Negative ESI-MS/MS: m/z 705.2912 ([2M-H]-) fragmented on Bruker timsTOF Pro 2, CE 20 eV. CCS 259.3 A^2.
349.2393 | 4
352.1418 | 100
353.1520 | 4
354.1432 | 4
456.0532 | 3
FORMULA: C18H19N5O3
FRAGMENTS: 352.1418 C18H18N5O3-
